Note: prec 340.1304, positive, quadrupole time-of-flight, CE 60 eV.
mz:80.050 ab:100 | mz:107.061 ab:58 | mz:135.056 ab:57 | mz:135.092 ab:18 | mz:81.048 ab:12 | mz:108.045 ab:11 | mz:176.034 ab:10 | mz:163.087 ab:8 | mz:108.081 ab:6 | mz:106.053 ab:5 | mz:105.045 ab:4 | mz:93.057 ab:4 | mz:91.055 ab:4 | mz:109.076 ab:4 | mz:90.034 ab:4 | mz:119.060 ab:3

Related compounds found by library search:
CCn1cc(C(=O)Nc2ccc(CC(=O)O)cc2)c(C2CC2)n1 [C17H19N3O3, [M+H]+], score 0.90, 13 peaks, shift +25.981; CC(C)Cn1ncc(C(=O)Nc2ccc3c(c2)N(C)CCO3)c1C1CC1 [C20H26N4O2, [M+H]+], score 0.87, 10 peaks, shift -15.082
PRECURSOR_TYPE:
[M+H]+
Determine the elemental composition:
C18H17N3O4
Major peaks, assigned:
135.056 C7H7N2O+, 107.061 C6H7N2+, 80.050 C5H6N+
Structure, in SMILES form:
OC(=O)c1cc2cc(NC(=O)c3cn(CC)nc3C3CC3)ccc2o1
